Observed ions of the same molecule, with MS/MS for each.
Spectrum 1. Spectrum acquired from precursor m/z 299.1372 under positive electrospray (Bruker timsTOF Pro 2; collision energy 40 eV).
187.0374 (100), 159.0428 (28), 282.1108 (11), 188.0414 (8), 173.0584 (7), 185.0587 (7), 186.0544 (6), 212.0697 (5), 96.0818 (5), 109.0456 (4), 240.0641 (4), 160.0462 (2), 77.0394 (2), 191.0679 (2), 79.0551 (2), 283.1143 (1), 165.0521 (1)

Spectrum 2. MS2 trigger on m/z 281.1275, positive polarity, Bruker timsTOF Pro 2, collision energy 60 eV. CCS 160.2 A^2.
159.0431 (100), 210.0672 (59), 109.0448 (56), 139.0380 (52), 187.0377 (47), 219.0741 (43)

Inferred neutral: 298.1299 from 299.1372 as [M+H]+, 298.1308 from 281.1275 as [M+H-H2O]+
1. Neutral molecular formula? C15H17F3N2O
2. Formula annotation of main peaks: from the [M+H-H2O]+ precursor, 159.0431 C8H6F3+; 139.0380 C8H5F2+
3. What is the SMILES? Cc1ccc(C(=O)N2CC3CC2(CN)C3)cc1C(F)(F)F
4. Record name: 1-{2-[4-methyl-3-(trifluoromethyl)benzoyl]-2-azabicyclo[2.1.1]hexan-1-yl}methanamine
